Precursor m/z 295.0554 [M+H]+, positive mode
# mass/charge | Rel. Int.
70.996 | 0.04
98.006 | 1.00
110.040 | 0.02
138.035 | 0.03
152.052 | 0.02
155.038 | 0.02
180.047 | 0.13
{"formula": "C13H11FN2O3S", "fragments": "180.047 C9H7FNO2+; 138.035 C7H5FNO+; 98.006 C4H4NS+", "smiles": "CC(=O)Nc1ccc(F)c(C(=O)OCc2cncs2)c1", "instrument": "Bruker timsTOF Pro 2", "collision_energy": "40 eV"}
